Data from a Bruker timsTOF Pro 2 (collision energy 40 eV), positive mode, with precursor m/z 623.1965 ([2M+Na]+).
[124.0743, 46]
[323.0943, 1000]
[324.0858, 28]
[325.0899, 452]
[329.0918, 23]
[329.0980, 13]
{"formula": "C14H18ClFN2O2", "precursor_ion": "C28H36Cl2F2N4NaO4+", "smiles": "c1(C(C)NC(=O)N2CCCC2CO)c(F)cccc1Cl", "name": "(2R)-N-[1-(2-chloro-6-fluorophenyl)ethyl]-2-(hydroxymethyl)pyrrolidine-1-carboxamide"}
